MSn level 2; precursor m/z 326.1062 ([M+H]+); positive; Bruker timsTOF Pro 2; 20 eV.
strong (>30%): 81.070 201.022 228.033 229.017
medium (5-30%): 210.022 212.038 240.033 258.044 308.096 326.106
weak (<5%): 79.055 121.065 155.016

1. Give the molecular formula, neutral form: C15H19NO5S
2. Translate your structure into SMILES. COc1ccc(S(=O)(=O)N2CC=C(C)CC2)c(CC(=O)O)c1
